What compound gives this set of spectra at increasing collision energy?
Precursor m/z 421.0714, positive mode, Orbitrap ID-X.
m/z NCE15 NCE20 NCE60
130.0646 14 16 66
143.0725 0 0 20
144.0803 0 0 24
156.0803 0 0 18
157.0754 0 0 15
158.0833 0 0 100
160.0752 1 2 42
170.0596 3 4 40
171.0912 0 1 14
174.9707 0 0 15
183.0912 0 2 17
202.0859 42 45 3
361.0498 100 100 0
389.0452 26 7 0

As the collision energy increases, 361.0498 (C18H15Cl2N2O2+) gives way to 158.0833 (C10H10N2+) as the dominant ion.
{"adduct": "[M+H]+", "fragments": "389.0452 C19H15Cl2N2O3+, 361.0498 C18H15Cl2N2O2+, 202.0859 C12H12NO2+, 183.0912 C12H11N2+, 174.9707 C7H5Cl2O+, 171.0912 C11H11N2+, 170.0596 C11H8NO+, 160.0752 C10H10NO+", "formula": "C20H18Cl2N2O4", "smiles": "COC(=O)C(Cc1c[nH]c2ccccc12)NC(=O)COc1ccc(Cl)cc1Cl"}
